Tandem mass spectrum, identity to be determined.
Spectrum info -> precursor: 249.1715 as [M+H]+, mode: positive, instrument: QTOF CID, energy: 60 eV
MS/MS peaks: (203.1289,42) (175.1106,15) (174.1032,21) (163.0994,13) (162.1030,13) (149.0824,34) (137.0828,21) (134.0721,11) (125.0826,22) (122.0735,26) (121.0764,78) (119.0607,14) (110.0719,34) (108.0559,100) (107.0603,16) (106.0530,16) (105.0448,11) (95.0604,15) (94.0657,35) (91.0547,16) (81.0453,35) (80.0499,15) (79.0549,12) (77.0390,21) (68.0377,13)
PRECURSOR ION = C13H21N4O+
FORMULA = C13H20N4O
RDBE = 6
GROUPS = aniline nitrogen; pyrrolidine
NAME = rac-3-[(3aR,6aS)-3,3-dimethyl-hexahydro-1H-furo[3,4-b]pyrrol-1-yl]-5,6-dimethyl-1,2,4-triazine
SMILES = Cc1nnc(N2CC(C)(C)C3COCC32)nc1C
